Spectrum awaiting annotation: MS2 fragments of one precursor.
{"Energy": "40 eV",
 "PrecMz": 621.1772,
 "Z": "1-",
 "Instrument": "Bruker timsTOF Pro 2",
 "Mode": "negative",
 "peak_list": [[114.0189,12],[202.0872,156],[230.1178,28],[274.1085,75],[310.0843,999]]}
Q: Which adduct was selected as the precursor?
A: [2M-H]-
Q: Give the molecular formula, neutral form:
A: C15H18ClNO4
Q: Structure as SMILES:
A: CC(NC(=O)C1(c2ccccc2Cl)CCOCC1)C(=O)O
